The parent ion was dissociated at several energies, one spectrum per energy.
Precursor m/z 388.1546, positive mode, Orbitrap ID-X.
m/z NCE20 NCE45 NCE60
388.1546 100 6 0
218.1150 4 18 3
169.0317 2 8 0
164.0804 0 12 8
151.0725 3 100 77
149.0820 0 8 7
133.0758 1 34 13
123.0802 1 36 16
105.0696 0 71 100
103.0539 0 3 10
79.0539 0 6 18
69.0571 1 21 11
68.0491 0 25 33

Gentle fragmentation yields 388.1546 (C17H22N7O2S+) as the main ion, while stronger fragmentation makes 105.0696 (C8H9+) the main ion.
- Precursor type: [M+H]+
- Determine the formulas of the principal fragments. 218.1150 C9H12N7+; 164.0804 C6H8N6+; 151.0725 C5H7N6+; 105.0696 C8H9+; 103.0539 C8H7+; 69.0571 C4H7N+; 68.0491 C4H6N+
- Formula: C17H21N7O2S
- Putative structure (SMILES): Cc1ccc(S(=O)(=O)N2CCN(c3ncnc4c3nnn4C)CC2)c(C)c1
